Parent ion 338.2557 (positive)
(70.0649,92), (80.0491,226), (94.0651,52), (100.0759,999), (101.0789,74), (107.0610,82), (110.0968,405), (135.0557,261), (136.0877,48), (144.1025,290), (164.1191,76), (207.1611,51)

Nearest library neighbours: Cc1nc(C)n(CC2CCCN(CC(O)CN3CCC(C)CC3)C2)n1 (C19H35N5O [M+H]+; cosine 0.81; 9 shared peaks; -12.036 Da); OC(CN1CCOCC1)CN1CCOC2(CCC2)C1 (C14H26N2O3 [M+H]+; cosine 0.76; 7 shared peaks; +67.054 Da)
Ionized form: [M+H]+
What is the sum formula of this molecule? C17H31N5O2
Fragment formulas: 164.1191 C9H14N3+, 144.1025 C7H14NO2+, 110.0968 C7H12N+, 107.0610 C6H7N2+, 100.0759 C5H10NO+, 94.0651 C6H8N+, 80.0491 C5H6N+, 70.0649 C4H8N+
Moieties: alcohol; tertiary amine; piperidine; morpholine
Compound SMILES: Cc1nc(C)n(CC2CCCN(CC(O)CN3CCOCC3)C2)n1
Which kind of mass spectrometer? Bruker timsTOF Pro 2
CE: 60 eV
CCS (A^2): 182.6
